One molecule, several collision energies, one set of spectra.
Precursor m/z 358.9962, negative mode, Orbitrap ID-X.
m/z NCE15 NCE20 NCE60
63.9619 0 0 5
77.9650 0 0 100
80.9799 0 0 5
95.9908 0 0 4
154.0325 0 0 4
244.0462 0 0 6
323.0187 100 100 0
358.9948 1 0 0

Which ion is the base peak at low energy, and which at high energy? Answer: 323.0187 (C10H15N2O4S3-) and 77.9650 (NO2S-), respectively.
Adduct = [M+Cl]-
Fragments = 323.0187 C10H15N2O4S3-; 77.9650 NO2S-
Formula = C10H16N2O4S3
Smiles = NS(=O)(=O)c1cc2c(s1)S(=O)(=O)C(C)CC2NCC
Name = dorzolamide
